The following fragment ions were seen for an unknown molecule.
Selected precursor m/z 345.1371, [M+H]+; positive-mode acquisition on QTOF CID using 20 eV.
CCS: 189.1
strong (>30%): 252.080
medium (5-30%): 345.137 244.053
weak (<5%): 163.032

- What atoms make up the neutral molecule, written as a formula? C19H21ClN2O2
- Deduced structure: C#CCN(CC#C)C(=O)c1cc(CNC(=O)C(C)(C)C)ccc1Cl
